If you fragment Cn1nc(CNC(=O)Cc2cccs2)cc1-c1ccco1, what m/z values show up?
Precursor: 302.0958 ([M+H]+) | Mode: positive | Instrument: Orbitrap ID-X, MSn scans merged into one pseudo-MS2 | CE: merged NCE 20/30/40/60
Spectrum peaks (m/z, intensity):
65.0385 (12), 89.0385 (18), 90.0463 (11), 91.0541 (5), 92.0494 (6), 118.0412 (5), 120.0443 (6), 161.0709 (100, C9H9N2O+)
